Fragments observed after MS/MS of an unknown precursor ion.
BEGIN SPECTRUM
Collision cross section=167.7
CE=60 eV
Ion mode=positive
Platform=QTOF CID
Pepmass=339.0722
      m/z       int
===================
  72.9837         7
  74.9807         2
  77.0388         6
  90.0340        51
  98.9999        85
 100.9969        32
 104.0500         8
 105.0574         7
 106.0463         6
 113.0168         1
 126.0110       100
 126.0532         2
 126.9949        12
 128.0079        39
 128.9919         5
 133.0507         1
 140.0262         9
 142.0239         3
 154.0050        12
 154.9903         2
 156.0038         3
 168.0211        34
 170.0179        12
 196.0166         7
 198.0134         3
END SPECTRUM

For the [M+H]+ case the neutral comes to 339.0722 - 1.0073 = 338.0649 Da.
A 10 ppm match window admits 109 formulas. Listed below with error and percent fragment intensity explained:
C14H12F2N4O2S +0.1 ppm, 100%
C13H14ClF3N2O3 +1.2 ppm, 100%
C12H14F3N2O4P +1.8 ppm, 100%
Coverage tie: C13H14ClF3N2O3 and C14H12F2N4O2S. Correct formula C13H14ClF3N2O3, mass error +1.2 ppm, RDBE 6.
Proposed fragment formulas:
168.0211 C8H7ClNO+, loss of C5H8F3NO2
154.0050 C7H5ClNO+, loss of C6H10F3NO2
140.0262 C7H7ClN+, loss of C6H8F3NO3
126.0110 C6H5ClN+, loss of C7H10F3NO3
105.0574 C7H7N+, loss of C6H8ClF3NO3
104.0500 C7H6N+, loss of C6H9ClF3NO3
90.0340 C6H4N+, loss of C7H11ClF3NO3
Likely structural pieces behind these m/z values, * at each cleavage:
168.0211 *c1cc(NC(C)=O)ccc1Cl
126.0110 *Nc1ccc(Cl)c(*)c1
Here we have 2-chloro-5-acetamido-N-(2-hydroxyethyl)-N-(2,2,2-trifluoroethyl)benzamide, C13H14ClF3N2O3, whose SMILES is c1(NC(C)=O)ccc(Cl)c(C(=O)N(CCO)CC(F)(F)F)c1.
